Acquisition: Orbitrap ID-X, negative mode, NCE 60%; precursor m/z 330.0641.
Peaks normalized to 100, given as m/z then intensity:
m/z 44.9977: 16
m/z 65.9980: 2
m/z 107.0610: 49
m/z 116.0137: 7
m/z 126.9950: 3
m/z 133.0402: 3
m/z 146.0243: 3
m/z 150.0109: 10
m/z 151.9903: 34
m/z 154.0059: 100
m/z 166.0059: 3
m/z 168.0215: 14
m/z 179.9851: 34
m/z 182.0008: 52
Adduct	[M-H]-
Neutral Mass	331.0724
Precursor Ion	C16H13ClN3O3-
Fragments	182.0008 C8H5ClNO2-, 154.0059 C7H5ClNO-, 107.0610 C6H7N2-
Formula	C16H14ClN3O3
Rdbe	11
Groups	amide, lactam, benzene ring, pyridine, aryl chloride
Smiles	Cc1ccncc1NC(=O)CN1C(=O)COc2ccc(Cl)cc21
